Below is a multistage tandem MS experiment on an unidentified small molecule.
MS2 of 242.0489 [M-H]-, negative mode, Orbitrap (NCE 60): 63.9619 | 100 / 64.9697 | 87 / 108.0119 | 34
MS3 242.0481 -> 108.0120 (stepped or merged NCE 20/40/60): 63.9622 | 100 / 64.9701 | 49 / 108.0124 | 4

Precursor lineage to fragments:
C10H12NO4S- -(C8H6O2)-> C2H6NO2S-
FORMULA	C10H13NO4S
SMILES	Cc1ccc(S(=O)(=O)N(C)C)cc1C(=O)O
